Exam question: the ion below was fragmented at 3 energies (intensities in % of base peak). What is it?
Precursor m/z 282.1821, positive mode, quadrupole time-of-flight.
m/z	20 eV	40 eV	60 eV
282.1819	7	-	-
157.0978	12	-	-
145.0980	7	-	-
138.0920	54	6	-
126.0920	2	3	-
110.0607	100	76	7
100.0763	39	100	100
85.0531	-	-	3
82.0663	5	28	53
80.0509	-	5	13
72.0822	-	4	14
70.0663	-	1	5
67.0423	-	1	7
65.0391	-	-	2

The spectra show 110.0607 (C6H8NO+) as the strongest signal at low energy, with 100.0763 (C5H10NO+) taking its place at high energy.
adduct	[M+H]+
fragments	157.0978 C7H13N2O2+, 138.0920 C8H12NO+, 110.0607 C6H8NO+, 100.0763 C5H10NO+, 82.0663 C5H8N+, 80.0509 C5H6N+, 72.0822 C4H10N+
formula	C14H23N3O3
smiles	CCc1noc(CC)c1CNC(=O)C1NCCOC1C
